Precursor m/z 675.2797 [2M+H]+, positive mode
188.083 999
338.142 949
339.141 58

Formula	C15H17F2N5O2
Fragments	338.142 C15H18F2N5O2+
Smiles	CC1(c2nnc(-c3ccccn3)o2)CN(CC(=O)NCC(F)F)C1
Instrument	Bruker timsTOF Pro 2
Collision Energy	stepped 20/40/60 eV
Ccs	250.6
